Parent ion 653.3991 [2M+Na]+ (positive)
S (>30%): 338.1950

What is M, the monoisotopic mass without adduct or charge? 315.2059. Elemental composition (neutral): C17H25N5O. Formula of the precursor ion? C34H50N10NaO2+. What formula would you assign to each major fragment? 338.1950 C17H25N5NaO+. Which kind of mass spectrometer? Bruker timsTOF Pro 2. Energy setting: 20/40/60 eV combined. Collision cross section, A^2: 252.2.
